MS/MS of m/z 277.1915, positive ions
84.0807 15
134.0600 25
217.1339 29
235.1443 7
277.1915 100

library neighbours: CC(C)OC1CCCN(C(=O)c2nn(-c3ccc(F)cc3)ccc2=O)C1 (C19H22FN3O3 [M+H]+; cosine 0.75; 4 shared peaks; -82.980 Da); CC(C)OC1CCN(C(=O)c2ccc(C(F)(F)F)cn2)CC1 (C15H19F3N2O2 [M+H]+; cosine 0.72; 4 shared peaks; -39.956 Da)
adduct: [M+H]+
candidate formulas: C9H24N8S (-0.9 ppm), C16H24N2O2 (+1.6 ppm), C13H25FN2O3 (-2.5 ppm), C14H29O3P (-4.4 ppm), C11H25ClN6 (+4.7 ppm)
formula: C16H24N2O2
fragments: 217.1339 C13H17N2O+, 134.0600 C8H8NO+, 84.0807 C5H10N+
smiles: CC(C)OC1CCN(C(=O)CCc2cccnc2)CC1
instrument: Orbitrap ID-X
collision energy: NCE 20%
